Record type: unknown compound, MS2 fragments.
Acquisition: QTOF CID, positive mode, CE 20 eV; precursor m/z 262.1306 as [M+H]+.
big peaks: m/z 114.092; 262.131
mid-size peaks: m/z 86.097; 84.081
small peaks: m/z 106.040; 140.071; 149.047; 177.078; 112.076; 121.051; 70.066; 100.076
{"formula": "C12H15N5O2", "smiles": "n1cnccc1-c1noc(C2CN(C)CC(C)O2)n1"}
